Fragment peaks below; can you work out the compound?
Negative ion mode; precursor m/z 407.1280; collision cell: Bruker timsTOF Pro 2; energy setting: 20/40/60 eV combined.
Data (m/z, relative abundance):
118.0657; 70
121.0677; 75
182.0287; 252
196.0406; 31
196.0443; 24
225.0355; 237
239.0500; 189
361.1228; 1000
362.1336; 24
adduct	[M+HCOO]-
formula	C18H22N2O4S
groups	amide, methoxy, sulfonamide, benzene ring
smiles	COc1cc(CC(=O)NC(C)c2cccc(S(N)(=O)=O)c2)ccc1C
